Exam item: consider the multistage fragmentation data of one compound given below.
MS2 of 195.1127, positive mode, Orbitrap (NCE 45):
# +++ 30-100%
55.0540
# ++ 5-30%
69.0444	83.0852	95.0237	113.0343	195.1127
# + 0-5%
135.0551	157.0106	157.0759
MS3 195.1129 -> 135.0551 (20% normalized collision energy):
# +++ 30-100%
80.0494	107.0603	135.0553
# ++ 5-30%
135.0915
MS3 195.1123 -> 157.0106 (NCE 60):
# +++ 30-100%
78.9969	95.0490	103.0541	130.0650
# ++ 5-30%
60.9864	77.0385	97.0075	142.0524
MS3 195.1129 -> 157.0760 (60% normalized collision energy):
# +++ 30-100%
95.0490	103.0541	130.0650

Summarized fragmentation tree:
C10H15N2O2+ -(C3H8O)-> C7H7N2O+
C10H15N2O2+ -(H6O2)-> C10H9N2+
Question: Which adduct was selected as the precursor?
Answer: [M+H]+
Question: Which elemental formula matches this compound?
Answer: C10H14N2O2
Question: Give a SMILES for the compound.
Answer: O=C(O)c1cn[nH]c1C1CCCCC1
